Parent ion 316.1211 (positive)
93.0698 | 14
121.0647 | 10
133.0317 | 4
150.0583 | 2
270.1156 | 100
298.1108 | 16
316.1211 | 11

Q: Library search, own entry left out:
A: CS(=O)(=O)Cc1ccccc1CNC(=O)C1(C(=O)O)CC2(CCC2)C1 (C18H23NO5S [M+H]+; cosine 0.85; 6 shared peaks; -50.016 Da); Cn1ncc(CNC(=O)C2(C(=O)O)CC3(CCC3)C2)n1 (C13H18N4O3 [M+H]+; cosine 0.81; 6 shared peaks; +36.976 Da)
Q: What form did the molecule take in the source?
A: [M+H]+
Q: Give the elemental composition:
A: C14H21NO5S
Q: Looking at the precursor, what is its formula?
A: C14H22NO5S+
Q: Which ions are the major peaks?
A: 298.1108 C14H20NO4S+, 270.1156 C13H20NO3S+, 133.0317 C5H9O2S+, 121.0647 C8H9O+, 93.0698 C7H9+
Q: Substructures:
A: carboxylic acid, amide, sulfone
Q: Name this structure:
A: 2-{[(1,1-dioxo-1lambda6-thiolan-3-yl)methyl]carbamoyl}spiro[3.3]heptane-2-carboxylic acid
Q: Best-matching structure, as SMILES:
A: C1(C(=O)O)(C(=O)NCC2CCS(=O)(=O)C2)CC2(CCC2)C1
Q: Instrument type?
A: Orbitrap ID-X
Q: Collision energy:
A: NCE 20
